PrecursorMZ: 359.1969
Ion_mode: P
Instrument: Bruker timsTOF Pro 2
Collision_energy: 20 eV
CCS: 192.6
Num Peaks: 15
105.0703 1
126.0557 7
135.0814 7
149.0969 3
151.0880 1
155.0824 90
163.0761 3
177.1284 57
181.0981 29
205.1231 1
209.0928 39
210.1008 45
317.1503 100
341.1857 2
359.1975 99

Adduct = [M+H]+
Formula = C20H26N2O4
Smiles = Cc1ccc(C(C)C)c(OC(C)C(=O)N2CC(c3cc(CO)on3)C2)c1
